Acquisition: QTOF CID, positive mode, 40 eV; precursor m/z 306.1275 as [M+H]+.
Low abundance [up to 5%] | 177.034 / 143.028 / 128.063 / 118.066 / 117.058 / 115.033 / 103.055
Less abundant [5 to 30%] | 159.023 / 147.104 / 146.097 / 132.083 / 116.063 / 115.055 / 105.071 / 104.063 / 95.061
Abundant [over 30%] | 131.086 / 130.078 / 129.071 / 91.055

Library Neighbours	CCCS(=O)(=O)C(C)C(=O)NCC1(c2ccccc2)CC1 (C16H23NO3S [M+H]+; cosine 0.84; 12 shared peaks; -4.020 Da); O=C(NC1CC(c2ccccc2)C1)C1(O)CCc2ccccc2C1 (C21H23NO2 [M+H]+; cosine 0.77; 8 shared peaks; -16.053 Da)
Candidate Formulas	C8H19N9S2 (-0.9 ppm), C15H19N3O2S (+1.4 ppm), C13H24NO3PS (-4.0 ppm), C9H22Cl2FN5O (+5.5 ppm); 39 CHNOPSFCl formulas within 10 ppm
Formula	C15H19N3O2S
Fragments	131.086 C10H11+, 130.078 C10H10+, 91.055 C7H7+
Diagnostic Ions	91.055 = benzyl/tropylium
Groups	sulfonamide; benzene ring; imidazole
Smiles	n1cn(CC)cc1S(=O)(=O)N1CCc2ccccc2C1C
